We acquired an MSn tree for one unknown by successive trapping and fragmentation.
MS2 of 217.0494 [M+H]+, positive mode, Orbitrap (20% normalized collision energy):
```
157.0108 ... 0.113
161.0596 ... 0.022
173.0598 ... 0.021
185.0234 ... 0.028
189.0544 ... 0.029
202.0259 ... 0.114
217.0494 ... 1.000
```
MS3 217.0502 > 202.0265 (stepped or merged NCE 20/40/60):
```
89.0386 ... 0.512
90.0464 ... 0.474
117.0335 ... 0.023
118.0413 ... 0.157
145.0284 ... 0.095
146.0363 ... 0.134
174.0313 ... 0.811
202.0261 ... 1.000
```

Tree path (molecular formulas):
C12H9O4+ -(CH3)-> C11H6O4+
1. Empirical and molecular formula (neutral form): C12H8O4
2. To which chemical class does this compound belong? Furanocoumarins
3. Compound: methoxsalen
4. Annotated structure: COc1c2occc2cc2ccc(=O)oc12
5. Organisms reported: Ruta graveolens, Pastinaca sativa, Apium graveolens, Ammi majus and others
